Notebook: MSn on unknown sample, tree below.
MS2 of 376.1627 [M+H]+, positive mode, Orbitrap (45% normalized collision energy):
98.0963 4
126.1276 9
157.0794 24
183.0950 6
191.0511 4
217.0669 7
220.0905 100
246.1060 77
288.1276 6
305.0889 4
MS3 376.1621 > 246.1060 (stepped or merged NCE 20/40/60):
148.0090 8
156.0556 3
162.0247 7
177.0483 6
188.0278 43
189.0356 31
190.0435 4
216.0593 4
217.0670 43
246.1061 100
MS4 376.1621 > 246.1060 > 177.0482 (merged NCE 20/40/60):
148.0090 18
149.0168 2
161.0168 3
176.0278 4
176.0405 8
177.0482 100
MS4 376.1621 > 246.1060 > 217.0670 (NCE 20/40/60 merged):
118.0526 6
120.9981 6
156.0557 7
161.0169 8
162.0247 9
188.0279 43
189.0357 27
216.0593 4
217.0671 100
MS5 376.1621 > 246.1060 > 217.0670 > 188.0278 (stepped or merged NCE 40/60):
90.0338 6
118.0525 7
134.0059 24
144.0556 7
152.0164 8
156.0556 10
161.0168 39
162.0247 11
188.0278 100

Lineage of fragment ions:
C18H26N5S2+ -(C5H10N2S)-> C13H16N3S+ -(C4H7N)-> C9H9N2S+
C18H26N5S2+ -(C5H10N2S)-> C13H16N3S+ -(C2H5)-> C11H11N3S+ -(C2H5)-> C9H6N3S+
Which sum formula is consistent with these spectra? C18H25N5S2
Can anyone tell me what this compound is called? MI 2
Top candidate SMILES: CCCc1cc2c(N3CCN(C4=NCC(C)(C)S4)CC3)ncnc2s1
